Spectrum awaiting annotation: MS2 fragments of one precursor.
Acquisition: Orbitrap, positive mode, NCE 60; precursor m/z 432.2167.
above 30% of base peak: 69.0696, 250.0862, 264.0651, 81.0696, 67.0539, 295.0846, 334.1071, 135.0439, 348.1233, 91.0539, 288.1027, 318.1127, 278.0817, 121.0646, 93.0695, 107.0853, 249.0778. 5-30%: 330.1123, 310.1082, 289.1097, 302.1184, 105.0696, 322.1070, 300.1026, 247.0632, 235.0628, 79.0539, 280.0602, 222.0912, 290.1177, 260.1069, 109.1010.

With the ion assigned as [M+H-H2O]+, the free molecule has mass 432.2167 + 17.0033 = 449.2200.
66 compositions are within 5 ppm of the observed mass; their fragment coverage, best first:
C27H31NO5 -0.5 ppm, 100%
C20H31N7O3S -2.0 ppm, 90%
C17H29F2N7O5 +0.4 ppm, 76%
C19H35N3O7S +0.9 ppm, 76%
Best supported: C27H31NO5, mass error -0.5 ppm, RDBE 13.
Interpreting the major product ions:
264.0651 C16H10NO3+, loss of C11H20O
250.0862 C16H12NO2+, loss of C11H18O2
81.0696 C6H9+, loss of C21H21NO4
69.0696 C5H9+, loss of C22H21NO4; prenyl cation
67.0539 C5H7+, loss of C22H23NO4
Which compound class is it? Quinolines and derivatives / Phenylquinolines
Structure: COc1ccc(C2(O)c3c(ccc4c3OC(C)(CCC=C(C)C)C=C4)NC(=O)C2OC)cc1 (C27H31NO5).
